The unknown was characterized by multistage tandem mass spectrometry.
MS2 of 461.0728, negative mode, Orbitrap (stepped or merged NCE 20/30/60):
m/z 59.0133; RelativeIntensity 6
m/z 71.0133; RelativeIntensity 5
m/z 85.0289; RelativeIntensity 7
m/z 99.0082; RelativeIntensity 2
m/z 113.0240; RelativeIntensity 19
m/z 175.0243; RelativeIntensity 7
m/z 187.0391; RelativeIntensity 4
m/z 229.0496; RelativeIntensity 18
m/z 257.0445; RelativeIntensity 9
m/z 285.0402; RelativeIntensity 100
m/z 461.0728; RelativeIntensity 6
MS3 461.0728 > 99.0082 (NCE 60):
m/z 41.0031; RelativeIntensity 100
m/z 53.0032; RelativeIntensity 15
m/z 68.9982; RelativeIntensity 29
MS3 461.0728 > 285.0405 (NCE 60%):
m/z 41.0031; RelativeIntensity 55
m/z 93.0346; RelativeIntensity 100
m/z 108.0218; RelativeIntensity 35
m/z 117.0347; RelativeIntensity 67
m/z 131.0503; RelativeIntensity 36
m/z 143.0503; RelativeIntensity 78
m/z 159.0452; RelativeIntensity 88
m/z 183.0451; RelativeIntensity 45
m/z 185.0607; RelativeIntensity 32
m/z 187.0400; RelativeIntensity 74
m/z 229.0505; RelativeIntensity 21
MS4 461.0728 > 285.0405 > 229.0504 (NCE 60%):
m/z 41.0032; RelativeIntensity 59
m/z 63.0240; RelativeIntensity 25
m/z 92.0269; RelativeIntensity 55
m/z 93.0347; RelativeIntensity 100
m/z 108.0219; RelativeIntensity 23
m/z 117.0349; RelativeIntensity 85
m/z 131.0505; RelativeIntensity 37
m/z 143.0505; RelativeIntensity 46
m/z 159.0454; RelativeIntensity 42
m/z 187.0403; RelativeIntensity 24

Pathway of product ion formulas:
C21H17O12- -(C17H14O9)-> C4H3O3-
C21H17O12- -(C6H8O6)-> C15H9O6- -(C2O2)-> C13H9O4-
1. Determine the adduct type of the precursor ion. [M-H]-
2. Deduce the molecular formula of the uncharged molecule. C21H18O12
3. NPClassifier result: Shikimates and Phenylpropanoids / Flavonoids
4. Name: Kaempferol 3-O-glucuronide
5. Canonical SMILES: O=C(O)C1OC(Oc2c(-c3ccc(O)cc3)oc3cc(O)cc(O)c3c2=O)C(O)C(O)C1O
